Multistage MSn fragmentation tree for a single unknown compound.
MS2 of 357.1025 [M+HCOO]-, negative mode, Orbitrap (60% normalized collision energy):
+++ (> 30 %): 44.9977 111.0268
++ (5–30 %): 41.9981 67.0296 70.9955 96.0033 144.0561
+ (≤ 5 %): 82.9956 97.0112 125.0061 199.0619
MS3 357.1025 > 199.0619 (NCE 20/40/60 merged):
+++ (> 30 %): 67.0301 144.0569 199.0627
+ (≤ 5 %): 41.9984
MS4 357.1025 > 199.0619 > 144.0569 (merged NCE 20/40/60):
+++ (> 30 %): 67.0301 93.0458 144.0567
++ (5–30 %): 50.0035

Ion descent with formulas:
C17H17N4O3S- -(C7H10O2S)-> C10H7N4O- -(C2HNO)-> C8H6N3-
{"formula": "C16H16N4OS", "smiles": "Cc1cc(C(=O)NCc2ccc(-n3ccnc3)nc2)sc1C"}
